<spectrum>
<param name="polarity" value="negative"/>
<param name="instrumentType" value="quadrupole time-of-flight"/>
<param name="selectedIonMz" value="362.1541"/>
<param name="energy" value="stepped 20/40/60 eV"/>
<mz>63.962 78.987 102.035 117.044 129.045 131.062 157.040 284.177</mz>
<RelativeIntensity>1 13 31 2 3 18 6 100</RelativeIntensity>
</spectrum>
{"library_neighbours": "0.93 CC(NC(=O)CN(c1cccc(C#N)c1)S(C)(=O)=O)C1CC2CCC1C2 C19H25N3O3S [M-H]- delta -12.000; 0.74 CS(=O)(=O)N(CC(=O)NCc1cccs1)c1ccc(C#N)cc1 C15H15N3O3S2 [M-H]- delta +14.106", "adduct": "[M-H]-", "neutral_mass": "363.1617", "formula": "C18H25N3O3S", "fragments": "284.177 C17H22N3O-, 131.062 C8H7N2-, 102.035 C7H4N-", "smiles": "CS(=O)(=O)N(CC(=O)NC1CCCCCCC1)c1cccc(C#N)c1"}
